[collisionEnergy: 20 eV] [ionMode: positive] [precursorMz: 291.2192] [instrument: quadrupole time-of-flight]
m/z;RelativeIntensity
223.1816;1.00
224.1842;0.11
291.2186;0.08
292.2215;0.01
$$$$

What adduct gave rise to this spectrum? [M+H]+. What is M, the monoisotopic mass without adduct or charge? 290.2107. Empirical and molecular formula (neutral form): C16H26N4O. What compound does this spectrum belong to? N-[2-(1H-imidazol-1-yl)ethyl]-3-azaspiro[5.5]undecane-3-carboxamide. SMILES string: O=C(NCCn1ccnc1)N1CCC2(CCCCC2)CC1.
